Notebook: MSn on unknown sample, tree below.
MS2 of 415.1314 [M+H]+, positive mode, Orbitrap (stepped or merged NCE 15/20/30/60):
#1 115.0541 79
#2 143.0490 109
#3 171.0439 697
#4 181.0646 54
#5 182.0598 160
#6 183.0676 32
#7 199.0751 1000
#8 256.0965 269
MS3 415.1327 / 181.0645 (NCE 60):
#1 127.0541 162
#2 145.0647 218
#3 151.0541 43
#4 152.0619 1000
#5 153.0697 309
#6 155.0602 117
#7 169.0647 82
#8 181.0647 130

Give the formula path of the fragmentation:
C21H23N2O5S+, minus C8H14N2O4S gives C13H9O+
{"formula": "C21H22N2O5S", "smiles": "CCOc1ccc2ccccc2c1C(=O)NC1C(=O)N2C1SC(C)(C)C2C(=O)O", "name": "nafcillin"}
